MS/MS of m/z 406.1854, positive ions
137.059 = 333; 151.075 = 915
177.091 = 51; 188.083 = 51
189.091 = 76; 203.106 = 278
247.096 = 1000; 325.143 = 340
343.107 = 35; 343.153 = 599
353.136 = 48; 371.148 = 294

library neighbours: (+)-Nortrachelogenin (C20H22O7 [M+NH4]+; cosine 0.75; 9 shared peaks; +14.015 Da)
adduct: [M+NH4]+
candidate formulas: C15H25FN6OS2 (+0.1 ppm), C15H31ClFN2O2PS (-0.2 ppm), C22H23ClF2N2 (-0.5 ppm), C21H24O7 (-1.6 ppm); 61 CHNOPSFCl formulas within 5 ppm
formula: C21H24O7
fragments: 343.153 C20H23O5+; 247.096 C14H15O4+; 151.075 C9H11O2+
rdbe: 10
class: Furanoid lignans
name: Trachelogenin
smiles: C(c1ccc(OC)c(OC)c1)C1COC(=O)C1(O)Cc1ccc(O)c(OC)c1
reported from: Ipomoea cairica, Trachelospermum axillare, Trachelospermum asiaticum, Saussurea salicifolia and 1 more
instrument: Orbitrap ID-X
collision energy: NCE 20%
